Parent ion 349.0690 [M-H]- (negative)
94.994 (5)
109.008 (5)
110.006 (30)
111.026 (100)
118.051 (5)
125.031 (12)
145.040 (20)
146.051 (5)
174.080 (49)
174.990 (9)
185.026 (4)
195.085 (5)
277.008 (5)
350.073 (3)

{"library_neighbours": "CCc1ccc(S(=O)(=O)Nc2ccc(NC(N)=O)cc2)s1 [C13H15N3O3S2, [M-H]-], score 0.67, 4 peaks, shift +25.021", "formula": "C16H18N2O3S2", "fragments": "174.080 C10H10N2O-, 111.026 C6H7S-, 110.006 C5H4NS-", "smiles": "CCc1ccc(S(=O)(=O)Nc2ccc(N3CCCC3=O)cc2)s1", "instrument": "Bruker timsTOF Pro 2", "collision_energy": "60 eV", "ccs": "199.5"}
